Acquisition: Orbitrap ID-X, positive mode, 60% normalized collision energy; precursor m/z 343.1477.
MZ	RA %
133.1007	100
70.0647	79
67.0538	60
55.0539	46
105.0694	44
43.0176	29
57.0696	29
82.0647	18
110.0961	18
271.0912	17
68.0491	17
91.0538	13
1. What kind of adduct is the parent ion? [M+H]+
2. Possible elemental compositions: C19H19F5 (-0.8 ppm), C12H22N8S2 (-1.3 ppm), C16H23FN2O3S (-2.7 ppm); 31 CHNOPSFCl formulas within 5 ppm
3. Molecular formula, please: C16H23FN2O3S
4. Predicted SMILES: Cc1cc(F)ccc1S(=O)(=O)NC1CCN(C2CCOCC2)C1
